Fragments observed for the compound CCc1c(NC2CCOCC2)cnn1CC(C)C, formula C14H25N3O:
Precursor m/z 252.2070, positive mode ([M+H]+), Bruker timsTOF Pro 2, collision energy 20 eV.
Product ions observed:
up to 5%: 235.1819,224.1762,222.1963,196.1450,167.1419,151.1234,85.0648,67.0543
5 to 30%: 180.1502,112.0874
over 30%: 252.2077,168.1502
